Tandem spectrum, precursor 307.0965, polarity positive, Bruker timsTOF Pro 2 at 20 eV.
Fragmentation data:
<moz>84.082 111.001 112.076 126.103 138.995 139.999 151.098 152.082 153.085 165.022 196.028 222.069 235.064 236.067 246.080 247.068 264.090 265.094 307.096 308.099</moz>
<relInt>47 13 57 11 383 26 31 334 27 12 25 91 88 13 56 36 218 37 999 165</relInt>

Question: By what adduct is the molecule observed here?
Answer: [M+H]+
Question: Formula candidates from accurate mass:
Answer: C14H15ClN4O2 (+2.8 ppm), C9H21ClFN2O4P (-6.3 ppm), C11H18F4O3S (-6.7 ppm), C9H13ClF2N8 (-9.0 ppm); 62 CHNOPSFCl formulas within 10 ppm
Question: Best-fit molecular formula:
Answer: C14H15ClN4O2
Question: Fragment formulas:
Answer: 264.090 C13H15ClN3O+, 222.069 C12H13ClNO+, 152.082 C7H10N3O+, 138.995 C7H4ClO+, 112.076 C6H10NO+
Question: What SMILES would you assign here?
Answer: n1nc(C2CCCN(C(=O)c3cccc(Cl)c3)C2)oc1N
